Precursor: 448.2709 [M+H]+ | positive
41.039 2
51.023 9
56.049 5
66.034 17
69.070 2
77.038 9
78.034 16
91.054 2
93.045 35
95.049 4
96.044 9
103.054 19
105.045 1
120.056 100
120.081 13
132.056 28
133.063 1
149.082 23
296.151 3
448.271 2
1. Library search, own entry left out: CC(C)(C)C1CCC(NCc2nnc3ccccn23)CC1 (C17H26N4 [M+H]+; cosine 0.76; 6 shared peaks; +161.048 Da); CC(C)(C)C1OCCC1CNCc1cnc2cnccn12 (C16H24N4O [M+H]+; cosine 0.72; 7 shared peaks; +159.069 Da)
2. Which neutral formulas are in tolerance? C17H35FN9O2P (+0.2 ppm), C26H33N5O2 (+0.4 ppm), C25H37NO6 (+3.4 ppm), C25H38ClN3O2 (-3.6 ppm), C23H39F2NO3S (+3.9 ppm); 38 CHNOPSFCl formulas within 5 ppm
3. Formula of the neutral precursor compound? C26H33N5O2
4. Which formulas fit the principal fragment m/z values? 149.082 C7H9N4+; 132.056 C7H6N3+; 120.056 C6H6N3+; 103.054 C8H7+; 66.034 C4H4N+
5. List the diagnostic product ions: 120.081 = phenylalanine immonium; 77.038 = phenyl
6. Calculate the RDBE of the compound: 13
7. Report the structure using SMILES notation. CC(C)C1CCC(C(=O)NC(Cc2ccccc2)C(=O)NCc2nnc3ccccn23)CC1
8. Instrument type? Orbitrap ID-X, MSn scans merged into one pseudo-MS2
9. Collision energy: stepped or merged NCE 20/30/40/60
